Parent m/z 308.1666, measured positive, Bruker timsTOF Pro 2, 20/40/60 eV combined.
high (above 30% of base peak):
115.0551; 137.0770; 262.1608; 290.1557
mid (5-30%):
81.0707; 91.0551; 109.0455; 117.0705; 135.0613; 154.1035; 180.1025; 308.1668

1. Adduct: [M+H]+
2. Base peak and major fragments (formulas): 290.1557 C17H21FNO2+, 262.1608 C16H21FNO+, 137.0770 C9H10F+
3. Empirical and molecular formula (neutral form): C17H22FNO3
4. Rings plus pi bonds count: 7
5. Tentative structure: Cc1cc(F)ccc1CCNC(=O)C1CCCC(C(=O)O)C1
